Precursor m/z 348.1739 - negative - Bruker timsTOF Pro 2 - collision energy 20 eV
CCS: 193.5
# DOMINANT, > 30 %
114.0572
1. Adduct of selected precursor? [M-H]-
2. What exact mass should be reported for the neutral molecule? 349.1802
3. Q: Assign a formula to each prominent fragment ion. 114.0572 C5H8NO2-
4. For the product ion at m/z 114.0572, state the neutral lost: C13H15FN2O
5. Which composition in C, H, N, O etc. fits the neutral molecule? C18H24FN3O3
6. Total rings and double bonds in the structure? 8
7. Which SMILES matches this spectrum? O=C(O)C1CCCN1CCC(=O)N1CCN(c2ccc(F)cc2)CC1
8. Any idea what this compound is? (2R)-1-{3-[4-(4-fluorophenyl)piperazin-1-yl]-3-oxopropyl}pyrrolidine-2-carboxylic acid
